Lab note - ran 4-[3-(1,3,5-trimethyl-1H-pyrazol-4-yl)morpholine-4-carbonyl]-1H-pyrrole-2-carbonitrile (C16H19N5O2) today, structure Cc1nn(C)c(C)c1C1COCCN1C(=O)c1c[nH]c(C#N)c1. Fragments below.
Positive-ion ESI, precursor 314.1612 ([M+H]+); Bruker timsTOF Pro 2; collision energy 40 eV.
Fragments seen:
82.066:2 86.061:44 91.030:3 109.077:3 111.092:14 118.040:3 119.025:100 123.092:5 124.100:5 135.092:2 137.108:3 153.103:31 162.067:16 196.145:2
Collision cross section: 180.7
